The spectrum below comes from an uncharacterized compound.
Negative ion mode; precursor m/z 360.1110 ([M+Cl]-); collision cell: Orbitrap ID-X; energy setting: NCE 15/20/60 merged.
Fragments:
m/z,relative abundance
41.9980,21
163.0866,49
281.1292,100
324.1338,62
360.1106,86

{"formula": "C18H19N3O3", "smiles": "CN(C)C(=O)c1cccc(NC(=O)NC2COc3ccccc32)c1"}
